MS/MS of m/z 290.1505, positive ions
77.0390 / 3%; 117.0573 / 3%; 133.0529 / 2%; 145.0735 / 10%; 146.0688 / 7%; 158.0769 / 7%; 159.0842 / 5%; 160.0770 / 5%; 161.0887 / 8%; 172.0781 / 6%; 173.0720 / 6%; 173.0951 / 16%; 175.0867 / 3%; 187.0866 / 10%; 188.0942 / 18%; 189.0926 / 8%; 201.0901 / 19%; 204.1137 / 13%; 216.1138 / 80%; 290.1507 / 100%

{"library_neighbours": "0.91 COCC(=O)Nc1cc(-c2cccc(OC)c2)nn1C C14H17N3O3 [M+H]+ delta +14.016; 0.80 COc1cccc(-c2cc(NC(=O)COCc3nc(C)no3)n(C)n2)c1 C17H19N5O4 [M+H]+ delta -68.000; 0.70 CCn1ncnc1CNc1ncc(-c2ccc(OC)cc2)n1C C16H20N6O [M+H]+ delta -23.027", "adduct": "[M+H]+", "neutral_mass": "289.1426", "formula": "C15H19N3O3", "precursor_ion": "C15H20N3O3+", "fragments": "216.1138 C12H14N3O+, 204.1137 C11H14N3O+, 188.0942 C11H12N2O+, 187.0866 C11H11N2O+, 172.0781 C11H10NO+", "smiles": "C(=O)(COCC)Nc1cc(-c2cccc(OC)c2)nn1C", "instrument": "Bruker timsTOF Pro 2", "collision_energy": "stepped 20/40/60 eV", "ccs": "174.1"}
